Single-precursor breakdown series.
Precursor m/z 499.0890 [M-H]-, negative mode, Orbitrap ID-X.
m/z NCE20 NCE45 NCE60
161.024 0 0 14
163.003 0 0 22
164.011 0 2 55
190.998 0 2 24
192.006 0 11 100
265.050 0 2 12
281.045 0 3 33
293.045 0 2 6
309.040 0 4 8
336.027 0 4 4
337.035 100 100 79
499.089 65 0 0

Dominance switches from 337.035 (C18H9O7-) to 192.006 (C9H4O5-) across the collision energy range.
For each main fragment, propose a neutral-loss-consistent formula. 337.035 C18H9O7-; 192.006 C9H4O5-; 190.998 C9H3O5-; 164.011 C8H4O4-; 163.003 C8H3O4-; 161.024 C9H5O3-
Anyone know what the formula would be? C24H20O12
Based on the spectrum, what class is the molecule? Coumarins and derivatives
Structural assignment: O=c1ccc2ccc(Oc3cc4cc(O)c(OC5OC(CO)C(O)C(O)C5O)cc4oc3=O)cc2o1
Give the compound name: demethyldaphnoretin-7-O-glucoside
In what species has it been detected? Daphne oleoides
